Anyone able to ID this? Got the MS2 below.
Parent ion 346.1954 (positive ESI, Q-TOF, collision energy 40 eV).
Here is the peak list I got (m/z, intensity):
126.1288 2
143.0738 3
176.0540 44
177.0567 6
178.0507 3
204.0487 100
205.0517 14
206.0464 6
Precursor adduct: [M+H]+. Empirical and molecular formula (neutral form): C19H27N3OS. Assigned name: N-[(1-ethylpiperidin-3-yl)methyl]-4,5-dimethyl-2-(1H-pyrrol-1-yl)thiophene-3-carboxamide. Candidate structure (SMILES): CCN1CCCC(CNC(=O)c2c(-n3cccc3)sc(C)c2C)C1.
